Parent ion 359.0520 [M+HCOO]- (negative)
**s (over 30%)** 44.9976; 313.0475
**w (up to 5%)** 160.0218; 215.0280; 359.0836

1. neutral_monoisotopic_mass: 314.0548
2. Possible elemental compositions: C16H14N2OS2 (-3.1 ppm), C14H5F3N6 (+3.2 ppm), C10H19ClN2O3S2 (+3.9 ppm), C7H15Cl2F3N4O2 (+4.4 ppm); 43 CHNOPSFCl formulas within 5 ppm
3. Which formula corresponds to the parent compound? C16H14N2OS2
4. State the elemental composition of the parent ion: C17H15N2O3S2-
5. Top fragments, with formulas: 313.0475 C16H13N2OS2-, 215.0280 C11H7N2OS-
6. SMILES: O=C(Cc1ccsc1)NCc1ccnc(-c2cccs2)c1
7. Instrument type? Orbitrap ID-X
8. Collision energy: merged NCE 15/20/60
